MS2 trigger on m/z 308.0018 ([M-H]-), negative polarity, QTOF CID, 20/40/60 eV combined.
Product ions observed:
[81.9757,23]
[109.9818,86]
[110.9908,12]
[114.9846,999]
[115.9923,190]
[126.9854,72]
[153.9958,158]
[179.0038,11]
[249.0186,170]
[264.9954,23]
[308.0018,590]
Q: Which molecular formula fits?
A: C11H8ClN5O2S
Q: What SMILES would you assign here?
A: c1ccc(Cl)cc1-c1nnc(CSc2nnc(O)[nH]2)o1
Q: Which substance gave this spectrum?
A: 5-({[5-(3-chlorophenyl)-1,3,4-oxadiazol-2-yl]methyl}sulfanyl)-4H-1,2,4-triazol-3-ol
